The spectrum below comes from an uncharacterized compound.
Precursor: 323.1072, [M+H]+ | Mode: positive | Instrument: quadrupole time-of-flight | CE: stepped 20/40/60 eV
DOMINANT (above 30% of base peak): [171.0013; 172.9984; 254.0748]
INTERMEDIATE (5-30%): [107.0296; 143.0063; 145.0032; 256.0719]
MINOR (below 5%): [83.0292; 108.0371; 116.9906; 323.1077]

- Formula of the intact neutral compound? C15H16ClFN4O
- In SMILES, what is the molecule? Cc1ccc(C(=O)N2CCCC(n3ccnn3)C2)c(F)c1Cl
